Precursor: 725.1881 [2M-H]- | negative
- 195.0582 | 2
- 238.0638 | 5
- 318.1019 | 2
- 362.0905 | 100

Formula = C17H18ClN3O4
Smiles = O=C(O)Cn1ccc(NC(=O)C2(c3ccccc3Cl)CCOCC2)n1
Instrument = Bruker timsTOF Pro 2
Collision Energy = stepped 20/40/60 eV
Ccs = 248.9
